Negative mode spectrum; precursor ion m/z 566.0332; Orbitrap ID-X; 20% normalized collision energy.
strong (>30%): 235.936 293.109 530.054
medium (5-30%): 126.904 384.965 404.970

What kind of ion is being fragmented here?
[M+Cl]-
Predicted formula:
C21H21F3IN3O2
Hydrogen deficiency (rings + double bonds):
11
What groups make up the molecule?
amide; alcohol; secondary amine; aniline nitrogen; benzene ring; piperidine; aryl fluoride
Proposed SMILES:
O=C(c1ccc(F)c(F)c1Nc1ccc(I)cc1F)N1CC(O)(C2CCCCN2)C1
What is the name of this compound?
Cobimetinib
